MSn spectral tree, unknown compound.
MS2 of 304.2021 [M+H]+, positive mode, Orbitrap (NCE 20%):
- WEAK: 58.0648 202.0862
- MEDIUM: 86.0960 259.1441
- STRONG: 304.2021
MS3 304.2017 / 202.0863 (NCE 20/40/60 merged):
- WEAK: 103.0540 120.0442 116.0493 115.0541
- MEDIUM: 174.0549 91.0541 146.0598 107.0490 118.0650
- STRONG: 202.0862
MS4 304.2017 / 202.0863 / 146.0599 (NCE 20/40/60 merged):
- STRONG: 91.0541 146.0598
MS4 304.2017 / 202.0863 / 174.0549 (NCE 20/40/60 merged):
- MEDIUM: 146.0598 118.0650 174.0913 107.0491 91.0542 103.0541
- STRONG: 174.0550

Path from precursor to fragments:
C17H26N3O2+, minus C5H14N2 gives C12H12NO2+, minus C3H4O gives C9H8NO+
C17H26N3O2+, minus C5H14N2 gives C12H12NO2+, minus C2H4 gives C10H8NO2+
- What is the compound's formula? C17H25N3O2
- Which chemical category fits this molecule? Phenylpropanoids and polyketides / Coumarins and derivatives
- 2D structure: C(CCNCCCNc1cc(=O)oc2ccccc12)N(C)C
